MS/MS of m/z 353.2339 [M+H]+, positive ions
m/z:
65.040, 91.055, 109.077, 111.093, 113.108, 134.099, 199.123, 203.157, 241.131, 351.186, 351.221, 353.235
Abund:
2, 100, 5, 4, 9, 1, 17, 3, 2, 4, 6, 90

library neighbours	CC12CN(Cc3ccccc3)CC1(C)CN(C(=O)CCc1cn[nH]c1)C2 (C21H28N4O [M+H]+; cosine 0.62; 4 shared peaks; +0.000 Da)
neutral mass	352.2263
formula	C21H28N4O
precursor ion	C21H29N4O+
fragments	203.157 C13H19N2+, 199.123 C13H15N2+, 113.108 C6H13N2+, 111.093 C6H11N2+, 109.077 C6H9N2+, 91.055 C7H7+
diagnostic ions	91.055 = benzyl/tropylium
smiles	Cc1n[nH]c(C)c1CCC(=O)N1CC2CN(Cc3ccccc3)CC2C1
instrument	Bruker timsTOF Pro 2
collision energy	20/40/60 eV combined
ccs	184.1
